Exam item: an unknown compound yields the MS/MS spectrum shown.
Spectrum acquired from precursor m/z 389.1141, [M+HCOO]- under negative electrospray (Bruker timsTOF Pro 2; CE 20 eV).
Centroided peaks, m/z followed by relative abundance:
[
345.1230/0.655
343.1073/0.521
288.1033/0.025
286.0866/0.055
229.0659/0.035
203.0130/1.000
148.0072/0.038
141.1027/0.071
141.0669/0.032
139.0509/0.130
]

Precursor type [M+HCOO]-; M(neutral) = 389.1141 - 44.9982 = 344.1159 Da.
Formula: C13H20N4O5S, +1.3 ppm, RDBE 6 (one of 82 candidates at 10 ppm).
Candidate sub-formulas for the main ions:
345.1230 C13H21N4O5S-, loss of CO2
343.1073 C13H19N4O5S-, loss of formic acid from the adduct (CH2O2)
203.0130 C6H7N2O4S-, loss of C8H14N2O3
141.1027 C7H13N2O-, loss of C7H8N2O6S
139.0509 C6H7N2O2-, loss of C8H14N2O5S
Possible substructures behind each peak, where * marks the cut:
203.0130 *S(=O)(=O)c1cn(C)c(=O)n(C)c1=O
141.1027 *N1CCCCC1C(=O)NC
139.0509 *c1cn(C)c(=O)n(C)c1=O
Structure: CNC(=O)C1CCCCN1S(=O)(=O)c1cn(C)c(=O)n(C)c1=O (C13H20N4O5S).
